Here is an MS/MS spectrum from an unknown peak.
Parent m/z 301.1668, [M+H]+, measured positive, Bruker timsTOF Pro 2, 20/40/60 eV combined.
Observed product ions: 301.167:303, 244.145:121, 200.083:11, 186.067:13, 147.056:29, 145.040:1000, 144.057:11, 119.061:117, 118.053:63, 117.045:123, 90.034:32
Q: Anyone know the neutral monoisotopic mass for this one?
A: 300.1586
Q: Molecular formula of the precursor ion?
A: C16H21N4O2+
Q: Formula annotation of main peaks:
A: 244.145 C14H18N3O+, 145.040 C8H5N2O+, 117.045 C7H5N2+
Q: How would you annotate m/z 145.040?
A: C8H5N2O+
Q: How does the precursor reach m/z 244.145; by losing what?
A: C2H3NO
Q: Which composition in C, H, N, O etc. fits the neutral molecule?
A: C16H20N4O2
Q: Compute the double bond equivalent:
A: 9
Q: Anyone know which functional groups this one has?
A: amide, lactam, pyridine
Q: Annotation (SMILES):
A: CCC1(CC)CNC(=O)C1NC(=O)c1c[nH]c2ncccc12
